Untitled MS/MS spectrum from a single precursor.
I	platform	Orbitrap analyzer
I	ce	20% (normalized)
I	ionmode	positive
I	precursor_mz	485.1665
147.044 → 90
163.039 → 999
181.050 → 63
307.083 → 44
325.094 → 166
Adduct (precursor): [M+H]+. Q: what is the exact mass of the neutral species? 484.1581. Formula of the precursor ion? C22H29O12+. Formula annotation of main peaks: 325.094 C15H17O8+, 163.039 C9H7O3+, 147.044 C9H7O2+. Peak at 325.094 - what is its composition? C15H17O8+. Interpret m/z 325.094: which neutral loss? C7H12O4. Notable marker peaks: 163.039 = caffeoyl acylium, 147.044 = coumaroyl acylium. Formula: C22H28O12. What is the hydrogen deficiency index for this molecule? 9. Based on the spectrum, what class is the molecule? Hydroxycinnamic acids and derivatives. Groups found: ester; lactone; phenol; alcohol; glycoside; benzene ring. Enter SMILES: CC(COC1OC(COC(=O)C=Cc2ccc(O)c(O)c2)C(O)C(O)C1O)C1(O)COC(=O)C1.
